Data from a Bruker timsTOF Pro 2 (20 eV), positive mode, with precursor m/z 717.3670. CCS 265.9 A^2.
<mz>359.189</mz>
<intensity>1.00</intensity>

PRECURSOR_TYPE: [2M+H]+. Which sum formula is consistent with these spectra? C19H23FN4O2.
